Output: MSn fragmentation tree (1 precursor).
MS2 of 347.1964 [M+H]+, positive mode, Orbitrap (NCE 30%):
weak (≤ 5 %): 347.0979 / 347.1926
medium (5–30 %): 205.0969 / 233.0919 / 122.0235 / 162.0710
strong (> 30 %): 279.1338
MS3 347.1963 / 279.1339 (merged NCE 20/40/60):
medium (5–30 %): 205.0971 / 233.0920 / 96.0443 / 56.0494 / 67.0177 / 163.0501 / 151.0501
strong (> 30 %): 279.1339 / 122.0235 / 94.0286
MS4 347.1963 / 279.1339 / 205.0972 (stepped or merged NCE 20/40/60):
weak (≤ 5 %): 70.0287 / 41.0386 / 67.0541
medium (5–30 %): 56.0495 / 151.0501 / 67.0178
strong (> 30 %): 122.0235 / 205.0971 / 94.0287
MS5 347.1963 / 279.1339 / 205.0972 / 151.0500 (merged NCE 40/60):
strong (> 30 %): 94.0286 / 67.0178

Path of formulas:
C19H27N2O4+, minus C5H8 gives C14H19N2O4+, minus C3H6O2 gives C11H13N2O2+, minus C4H6 gives C7H7N2O2+
FORMULA: C19H26N2O4
SMILES: CCOC(=O)C1CCN(C(=O)c2ccnc(OC3CCCC3)c2)CC1
